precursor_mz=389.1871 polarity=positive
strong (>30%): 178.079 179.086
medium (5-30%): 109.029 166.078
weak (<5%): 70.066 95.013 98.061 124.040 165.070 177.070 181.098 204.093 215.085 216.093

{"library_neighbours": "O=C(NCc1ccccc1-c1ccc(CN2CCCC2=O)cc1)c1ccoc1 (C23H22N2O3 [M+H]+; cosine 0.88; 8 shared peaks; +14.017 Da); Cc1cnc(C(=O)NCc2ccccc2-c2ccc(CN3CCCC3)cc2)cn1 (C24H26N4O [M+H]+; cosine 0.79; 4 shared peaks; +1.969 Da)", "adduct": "[M+H]+", "formula": "C24H24N2O3", "fragments": "204.093 C16H12+, 179.086 C14H11+, 178.079 C14H10+, 166.078 C13H10+, 109.029 C6H5O2+", "rdbe": "14", "groups": "amide, lactam, benzene ring, furan", "smiles": "Cc1occc1C(=O)NCc1ccccc1-c1ccc(CN2CCCC2=O)cc1", "instrument": "Bruker timsTOF Pro 2", "collision_energy": "60 eV", "ccs": "185.6"}
